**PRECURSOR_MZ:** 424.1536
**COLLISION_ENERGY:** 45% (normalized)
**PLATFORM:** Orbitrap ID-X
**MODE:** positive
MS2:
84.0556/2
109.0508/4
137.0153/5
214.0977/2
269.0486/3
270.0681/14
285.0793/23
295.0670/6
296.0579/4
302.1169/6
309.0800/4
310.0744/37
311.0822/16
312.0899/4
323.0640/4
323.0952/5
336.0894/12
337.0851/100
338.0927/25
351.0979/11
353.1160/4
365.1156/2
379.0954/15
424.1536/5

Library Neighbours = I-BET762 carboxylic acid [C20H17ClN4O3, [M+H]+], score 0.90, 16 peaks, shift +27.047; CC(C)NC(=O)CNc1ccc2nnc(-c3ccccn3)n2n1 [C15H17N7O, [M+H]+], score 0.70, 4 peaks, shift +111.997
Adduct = [M+H]+
Neutral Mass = 423.1462
Formula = C22H22ClN5O2
Precursor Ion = C22H23ClN5O2+
Neutral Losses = C2H7N (dimethylamine or ethylamine) to 379.0954
Class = Organoheterocyclic compounds > Benzodiazepines > 1,4-benzodiazepines
Groups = amide; methoxy; benzene ring; aryl chloride
Smiles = CCNC(=O)CC1N=C(c2ccc(Cl)cc2)c2cc(OC)ccc2-n2c(C)nnc21
